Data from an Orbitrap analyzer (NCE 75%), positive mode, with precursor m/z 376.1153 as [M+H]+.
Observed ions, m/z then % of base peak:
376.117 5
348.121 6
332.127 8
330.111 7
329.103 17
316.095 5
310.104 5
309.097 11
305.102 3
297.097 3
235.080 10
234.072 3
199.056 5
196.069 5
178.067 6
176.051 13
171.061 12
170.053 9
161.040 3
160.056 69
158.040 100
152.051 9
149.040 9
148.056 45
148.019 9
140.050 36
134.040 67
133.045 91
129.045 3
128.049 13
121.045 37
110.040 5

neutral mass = 375.1071
formula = C23H15F2NO2
fragments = 348.121 C22H16F2NO+; 332.127 C22H16F2N+; 330.111 C22H14F2N+; 329.103 C22H13F2N+; 176.051 C10H7FNO+; 171.061 C12H8F+; 170.053 C12H7F+; 158.040 C10H5FN+
class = Phenylquinolines
smiles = OC(=O)c1c(C)c(-c2ccc(-c3ccccc3F)cc2)nc2ccc(F)cc12
name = Brequinar
